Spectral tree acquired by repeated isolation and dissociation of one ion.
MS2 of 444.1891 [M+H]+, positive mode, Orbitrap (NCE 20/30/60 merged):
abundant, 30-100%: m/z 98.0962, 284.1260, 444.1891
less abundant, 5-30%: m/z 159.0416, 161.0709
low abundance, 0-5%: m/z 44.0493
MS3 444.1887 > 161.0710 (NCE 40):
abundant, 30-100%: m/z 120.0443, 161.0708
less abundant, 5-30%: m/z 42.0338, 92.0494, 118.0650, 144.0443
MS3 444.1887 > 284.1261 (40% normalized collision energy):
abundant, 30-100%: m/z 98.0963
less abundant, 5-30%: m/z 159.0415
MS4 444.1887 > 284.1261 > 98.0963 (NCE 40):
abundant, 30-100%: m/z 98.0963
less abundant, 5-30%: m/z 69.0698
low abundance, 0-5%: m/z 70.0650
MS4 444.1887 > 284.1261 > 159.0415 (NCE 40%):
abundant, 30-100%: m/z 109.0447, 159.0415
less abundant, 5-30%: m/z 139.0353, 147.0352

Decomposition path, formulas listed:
C24H25F3N3O2+ -(C15H16F3NO)-> C9H9N2O+
C24H25F3N3O2+ -(C9H8N2O)-> C15H17F3NO+ -(C9H5F3O)-> C6H12N+
C24H25F3N3O2+ -(C9H8N2O)-> C15H17F3NO+ -(C7H11NO)-> C8H6F3+
formula: C24H24F3N3O2
smiles: c1ccc(CC(=O)N2CCC(Cn3c(C)nc4ccccc4c3=O)CC2)cc1C(F)(F)F
